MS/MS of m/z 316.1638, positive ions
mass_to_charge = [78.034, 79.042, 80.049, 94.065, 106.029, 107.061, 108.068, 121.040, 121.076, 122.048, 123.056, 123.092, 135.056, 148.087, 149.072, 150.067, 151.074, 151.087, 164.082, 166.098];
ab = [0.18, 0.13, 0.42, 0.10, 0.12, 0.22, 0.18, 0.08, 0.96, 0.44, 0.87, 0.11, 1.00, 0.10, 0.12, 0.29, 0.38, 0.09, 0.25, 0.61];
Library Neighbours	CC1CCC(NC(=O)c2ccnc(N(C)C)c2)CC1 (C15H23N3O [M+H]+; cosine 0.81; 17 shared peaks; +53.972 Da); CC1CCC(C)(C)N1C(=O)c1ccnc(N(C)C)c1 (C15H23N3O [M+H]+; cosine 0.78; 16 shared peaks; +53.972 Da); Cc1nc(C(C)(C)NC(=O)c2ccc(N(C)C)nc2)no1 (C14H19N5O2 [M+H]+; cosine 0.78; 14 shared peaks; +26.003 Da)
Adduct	[M+H]+
Candidate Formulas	C17H24ClF2N (0.0 ppm), C15H20F3N3O (+2.1 ppm), C18H19F2N3 (+5.8 ppm); 31 CHNOPSFCl formulas within 10 ppm
Formula	C15H20F3N3O
Fragments	135.056 C7H7N2O+; 123.056 C6H7N2O+; 121.076 C7H9N2+
Rdbe	6
Smiles	CN(C)c1ccc(C(=O)NC2CCCCC2C(F)(F)F)cn1
Instrument	Bruker timsTOF Pro 2
Collision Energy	60 eV
Ccs	175.9
